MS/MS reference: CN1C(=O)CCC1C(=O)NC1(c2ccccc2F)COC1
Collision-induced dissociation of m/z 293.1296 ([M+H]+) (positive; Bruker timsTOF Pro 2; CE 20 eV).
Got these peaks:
mz,intensity,formula
98.0603,83,C5H8NO+
109.0451,7,C7H6F+
123.0610,7,C8H8F+
125.0709,3,C6H9N2O+
135.0608,10,C9H8F+
143.0813,4,C6H11N2O2+
150.0717,11,C9H9FN+
151.0569,18,C9H8FO+
168.0823,12,C9H11FNO+
178.0665,10,C10H9FNO+
196.0773,88,C10H11FNO2+
293.1301,100,C15H18FN2O3+
CCS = 170.0
